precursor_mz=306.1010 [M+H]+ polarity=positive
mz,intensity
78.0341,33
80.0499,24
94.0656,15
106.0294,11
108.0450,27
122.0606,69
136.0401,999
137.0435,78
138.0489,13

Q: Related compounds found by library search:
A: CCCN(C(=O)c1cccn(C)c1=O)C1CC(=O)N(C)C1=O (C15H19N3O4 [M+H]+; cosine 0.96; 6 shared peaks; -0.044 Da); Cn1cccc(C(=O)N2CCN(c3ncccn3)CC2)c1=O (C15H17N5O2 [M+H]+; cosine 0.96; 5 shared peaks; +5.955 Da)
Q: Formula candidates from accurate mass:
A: C11H17FN3O4P (-1.1 ppm), C15H16ClN3O2 (+2.0 ppm), C8H21ClFN5S2 (+8.6 ppm); 50 CHNOPSFCl formulas within 10 ppm
Q: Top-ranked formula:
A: C15H16ClN3O2
Q: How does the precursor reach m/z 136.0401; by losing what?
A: C8H11ClN2
Q: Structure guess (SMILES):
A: CN(C)c1ccc(Cl)cc1NC(=O)c1cccn(C)c1=O
Q: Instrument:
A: Bruker timsTOF Pro 2
Q: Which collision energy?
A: 40 eV
Q: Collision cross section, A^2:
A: 168.5
